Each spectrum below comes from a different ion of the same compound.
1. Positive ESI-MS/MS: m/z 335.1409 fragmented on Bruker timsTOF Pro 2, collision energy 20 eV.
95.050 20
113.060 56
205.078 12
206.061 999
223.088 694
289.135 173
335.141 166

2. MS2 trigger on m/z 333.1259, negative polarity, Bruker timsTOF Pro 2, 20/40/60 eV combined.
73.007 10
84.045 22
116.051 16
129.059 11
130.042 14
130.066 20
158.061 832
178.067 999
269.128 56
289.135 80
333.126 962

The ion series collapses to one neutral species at 334.1336 from 335.1409 as [M+H]+; 334.1332 from 333.1259 as [M-H]-.
- Which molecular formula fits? C17H19FN2O4
- Base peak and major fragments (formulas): from the [M-H]- precursor, 289.135 C16H18FN2O2-, 269.128 C16H17N2O2-, 178.067 C10H9FNO-, 158.061 C10H8NO-
- Canonical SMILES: CC(NC(=O)c1cc(N2CCCC2=O)ccc1F)(C(=O)O)C1CC1
